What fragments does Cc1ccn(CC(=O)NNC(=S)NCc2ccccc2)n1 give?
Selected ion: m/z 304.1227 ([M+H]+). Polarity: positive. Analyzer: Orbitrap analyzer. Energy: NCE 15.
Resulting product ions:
intense: 155.093 [C6H11N4O+] / 204.059 [C10H10N3S+] / 197.049 [C7H9N4OS+] / 286.112 [C14H16N5S+]
moderate: 83.060 [C4H7N2+] / 222.070 [C10H12N3OS+] / 91.054 [C7H7+] / 304.123 [C14H18N5OS+] / 270.135
faint: 157.043 / 182.075 [C8H12N3S+] / 108.081 [C7H10N+]
